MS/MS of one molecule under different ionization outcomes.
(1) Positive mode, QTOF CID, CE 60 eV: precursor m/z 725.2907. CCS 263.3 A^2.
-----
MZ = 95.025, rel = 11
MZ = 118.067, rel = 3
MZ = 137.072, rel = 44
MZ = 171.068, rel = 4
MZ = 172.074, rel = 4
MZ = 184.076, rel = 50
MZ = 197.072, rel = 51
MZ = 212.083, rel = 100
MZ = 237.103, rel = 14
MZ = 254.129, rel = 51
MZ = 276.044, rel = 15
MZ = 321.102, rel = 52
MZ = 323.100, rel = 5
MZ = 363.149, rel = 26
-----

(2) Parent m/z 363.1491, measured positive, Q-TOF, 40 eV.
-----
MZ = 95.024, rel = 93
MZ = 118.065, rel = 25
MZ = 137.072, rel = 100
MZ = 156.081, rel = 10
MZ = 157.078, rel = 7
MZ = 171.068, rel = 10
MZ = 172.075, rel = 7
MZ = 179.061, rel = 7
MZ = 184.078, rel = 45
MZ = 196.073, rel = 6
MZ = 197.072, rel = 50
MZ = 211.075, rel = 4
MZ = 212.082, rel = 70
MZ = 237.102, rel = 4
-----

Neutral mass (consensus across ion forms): 362.1417 from 725.2907 as [2M+H]+, 362.1418 from 363.1491 as [M+H]+
Q: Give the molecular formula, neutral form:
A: C17H22N4O3S
Q: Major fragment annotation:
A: from the [2M+H]+ precursor, 254.129 C15H16N3O+; 237.103 C15H13N2O+; 212.083 C12H10N3O+; 197.072 C12H9N2O+; 137.072 C7H9N2O+
Q: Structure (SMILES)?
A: CCNS(=O)(=O)c1ccc2c(c1)N(C(=O)c1cnn(C(C)C)c1)CC2
